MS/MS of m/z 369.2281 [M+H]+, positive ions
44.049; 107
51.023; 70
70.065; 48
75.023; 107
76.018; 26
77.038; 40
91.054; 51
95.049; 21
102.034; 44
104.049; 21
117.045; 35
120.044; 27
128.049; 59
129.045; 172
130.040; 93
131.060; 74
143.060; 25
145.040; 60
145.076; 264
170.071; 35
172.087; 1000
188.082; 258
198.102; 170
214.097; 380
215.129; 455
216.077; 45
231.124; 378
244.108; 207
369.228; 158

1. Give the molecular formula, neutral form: C21H28N4O2
2. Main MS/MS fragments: 215.129 C12H15N4+; 214.097 C12H12N3O+; 172.087 C10H10N3+
3. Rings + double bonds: 10
4. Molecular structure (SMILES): O=C(OCC)c1nc(N2CCN(C3CCCCC3)CC2)c2ccccc2n1
5. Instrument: Orbitrap ID-X, MSn scans merged into one pseudo-MS2
6. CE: NCE 20/40/45/60 merged
